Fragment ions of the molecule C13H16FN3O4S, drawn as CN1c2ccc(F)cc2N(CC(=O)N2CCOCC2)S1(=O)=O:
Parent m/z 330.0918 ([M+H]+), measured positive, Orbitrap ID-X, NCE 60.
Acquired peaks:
[70.065, 0.040] = C4H8N+
[88.075, 0.044] = C4H10NO+
[110.040, 0.117] = C6H5FN+
[132.081, 0.026]
[144.080, 0.069]
[151.066, 1.000] = C8H8FN2+
[160.076, 0.040]
